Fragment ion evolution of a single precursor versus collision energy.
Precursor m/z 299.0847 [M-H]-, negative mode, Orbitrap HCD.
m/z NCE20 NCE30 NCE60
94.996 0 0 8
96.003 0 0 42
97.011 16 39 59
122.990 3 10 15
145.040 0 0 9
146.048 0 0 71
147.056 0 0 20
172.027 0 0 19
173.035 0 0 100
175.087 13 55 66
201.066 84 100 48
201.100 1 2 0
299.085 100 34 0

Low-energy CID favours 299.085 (C16H15N2O2S-), whereas high-energy CID favours 173.035 (C9H5N2O2-).
1. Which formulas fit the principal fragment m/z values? 201.066 C11H9N2O2-; 175.087 C10H11N2O-; 173.035 C9H5N2O2-; 172.027 C9H4N2O2-; 147.056 C8H7N2O-; 146.048 C8H6N2O-; 122.990 C6H3OS-; 97.011 C5H5S-
2. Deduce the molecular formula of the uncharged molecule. C16H16N2O2S
3. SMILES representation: CCN1C(=O)Cc2cc(NC(=O)Cc3cccs3)ccc21
